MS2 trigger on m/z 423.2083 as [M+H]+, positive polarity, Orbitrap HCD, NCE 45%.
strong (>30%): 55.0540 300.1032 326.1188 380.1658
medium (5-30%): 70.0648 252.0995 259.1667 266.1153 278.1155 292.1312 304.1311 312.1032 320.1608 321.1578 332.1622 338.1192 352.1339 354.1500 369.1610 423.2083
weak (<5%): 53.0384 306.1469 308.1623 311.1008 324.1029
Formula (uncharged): C21H26N8S. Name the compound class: Piperazines. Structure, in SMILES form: CSc1ccccc1Nc1nc(N2CCNCC2)nc2c(NCC3CC3)ncnc12. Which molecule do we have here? KHK-IN-1.
